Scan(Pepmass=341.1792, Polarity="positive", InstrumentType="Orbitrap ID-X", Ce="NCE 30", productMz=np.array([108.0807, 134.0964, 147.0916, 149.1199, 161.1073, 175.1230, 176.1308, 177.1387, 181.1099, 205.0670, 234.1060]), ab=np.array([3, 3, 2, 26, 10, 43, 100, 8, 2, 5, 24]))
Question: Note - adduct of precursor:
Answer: [M+H]+
Question: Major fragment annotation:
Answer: 234.1060 C12H16N3S+, 205.0670 C10H11N3S+, 177.1387 C11H17N2+, 176.1308 C11H16N2+, 175.1230 C11H15N2+, 161.1073 C10H13N2+, 149.1199 C10H15N+, 134.0964 C9H12N+
Question: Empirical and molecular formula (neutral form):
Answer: C19H24N4S
Question: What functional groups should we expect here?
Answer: aniline nitrogen, benzene ring
Question: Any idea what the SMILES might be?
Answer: CCN(CC)c1ccc(C=NNC(=S)Nc2cccc(C)c2)cc1
